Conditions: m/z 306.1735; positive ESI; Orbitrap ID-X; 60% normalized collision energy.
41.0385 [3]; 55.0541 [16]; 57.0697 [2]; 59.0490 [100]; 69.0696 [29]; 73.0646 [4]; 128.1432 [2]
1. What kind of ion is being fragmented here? [M+H]+
2. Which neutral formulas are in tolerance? C12H21F2N5O2 (-0.4 ppm), C14H27NO4S (+0.5 ppm), C14H25ClFN3O (-2.6 ppm); 11 CHNOPSFCl formulas within 5 ppm
3. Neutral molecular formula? C14H27NO4S
4. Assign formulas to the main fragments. 73.0646 C4H9O+; 69.0696 C5H9+; 59.0490 C3H7O+; 55.0541 C4H7+; 41.0385 C3H5+
5. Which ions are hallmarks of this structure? 57.0697 = butyl cation
6. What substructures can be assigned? ester, methoxy, sulfonamide
7. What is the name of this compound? methyl 3-[(2,6-dimethylazepan-1-yl)sulfonyl]-2,2-dimethylpropanoate
8. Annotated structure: COC(=O)C(C)(C)CS(=O)(=O)N1CC(C)CCCC1C
